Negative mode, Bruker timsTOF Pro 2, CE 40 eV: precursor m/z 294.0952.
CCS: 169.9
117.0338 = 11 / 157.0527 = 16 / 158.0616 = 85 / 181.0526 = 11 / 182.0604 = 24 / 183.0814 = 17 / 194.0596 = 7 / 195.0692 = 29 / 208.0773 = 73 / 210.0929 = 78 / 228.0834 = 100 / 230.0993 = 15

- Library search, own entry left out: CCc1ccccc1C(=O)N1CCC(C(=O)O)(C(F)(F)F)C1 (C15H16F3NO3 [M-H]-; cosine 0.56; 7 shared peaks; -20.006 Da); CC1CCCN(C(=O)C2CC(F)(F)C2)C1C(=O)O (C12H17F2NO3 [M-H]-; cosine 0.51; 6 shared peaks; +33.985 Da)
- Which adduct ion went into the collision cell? [M-H]-
- What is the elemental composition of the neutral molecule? C15H15F2NO3
- Label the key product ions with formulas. 228.0834 C14H11FNO-, 210.0929 C14H12NO-, 208.0773 C14H10NO-, 195.0692 C13H9NO-, 183.0814 C13H11O-, 182.0604 C12H8NO-, 158.0616 C10H8NO-, 157.0527 C10H7NO-
- Substructures: carboxylic acid, tertiary amine, benzene ring, piperidine, furan
- Annotated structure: O=C(O)C1CCN(Cc2coc3ccccc23)CC1(F)F
